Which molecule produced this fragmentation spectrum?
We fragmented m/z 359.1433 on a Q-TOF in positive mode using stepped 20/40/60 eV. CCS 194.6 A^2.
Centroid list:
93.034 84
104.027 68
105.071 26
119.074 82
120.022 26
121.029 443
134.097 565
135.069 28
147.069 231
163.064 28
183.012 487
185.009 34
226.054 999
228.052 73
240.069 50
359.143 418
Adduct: [M+H]+. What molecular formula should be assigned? C19H22N2O3S. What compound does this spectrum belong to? 1-(4-methanesulfonylbenzoyl)-4-methyl-2-phenylpiperazine. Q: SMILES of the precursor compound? CN1CCN(C(=O)c2ccc(S(C)(=O)=O)cc2)C(c2ccccc2)C1.
